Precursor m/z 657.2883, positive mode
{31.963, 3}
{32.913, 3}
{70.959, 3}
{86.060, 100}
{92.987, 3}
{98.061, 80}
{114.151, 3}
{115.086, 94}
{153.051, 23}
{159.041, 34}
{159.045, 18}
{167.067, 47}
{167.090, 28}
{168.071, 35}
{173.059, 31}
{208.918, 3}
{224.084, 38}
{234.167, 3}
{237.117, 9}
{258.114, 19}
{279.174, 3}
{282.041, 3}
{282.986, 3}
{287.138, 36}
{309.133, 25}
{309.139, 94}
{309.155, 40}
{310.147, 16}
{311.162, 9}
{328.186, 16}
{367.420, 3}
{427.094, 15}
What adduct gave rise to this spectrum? [2M+H]+
Formula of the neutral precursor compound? C16H19F3N2O2
Identify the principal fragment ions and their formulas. 115.086 C5H11N2O+; 98.061 C5H8NO+; 86.060 C4H8NO+
Can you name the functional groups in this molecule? amide; lactam; benzene ring; trifluoromethyl
Structure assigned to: 1-{3-[4-(trifluoromethyl)phenyl]butanoyl}-1,4-diazepan-5-one
Structural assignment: CC(CC(=O)N1CCNC(=O)CC1)c1ccc(C(F)(F)F)cc1
Instrument: Bruker timsTOF Pro 2
CE: 60 eV
CCS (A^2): 232.0
